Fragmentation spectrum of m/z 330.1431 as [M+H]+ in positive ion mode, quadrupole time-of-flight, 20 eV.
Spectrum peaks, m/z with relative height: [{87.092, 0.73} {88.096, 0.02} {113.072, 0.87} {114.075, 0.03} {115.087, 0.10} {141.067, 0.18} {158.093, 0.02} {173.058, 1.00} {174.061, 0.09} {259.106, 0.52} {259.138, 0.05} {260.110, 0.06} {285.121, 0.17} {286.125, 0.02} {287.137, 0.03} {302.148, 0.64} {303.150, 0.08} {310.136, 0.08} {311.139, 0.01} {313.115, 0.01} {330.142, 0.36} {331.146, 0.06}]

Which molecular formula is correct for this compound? C15H18F3N3O2
functional_groups: lactam; urea; benzene ring; piperazine; trifluoromethyl
Write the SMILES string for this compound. Cc1cc(C(F)(F)F)ccc1CNC(=O)N1CCNC(=O)C1C
Which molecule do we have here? 2-methyl-N-{[2-methyl-4-(trifluoromethyl)phenyl]methyl}-3-oxopiperazine-1-carboxamide
